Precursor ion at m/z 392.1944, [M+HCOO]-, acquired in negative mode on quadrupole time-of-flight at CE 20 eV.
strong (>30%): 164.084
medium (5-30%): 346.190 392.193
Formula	C17H25N5O3
Fragments	346.190 C17H24N5O3-, 164.084 C8H10N3O-
Rdbe	8
Groups	amide, urea, pyridine, piperazine
Smiles	CC(=O)N1CCN(C(=O)CCNC(=O)NC(C)c2cccnc2)CC1
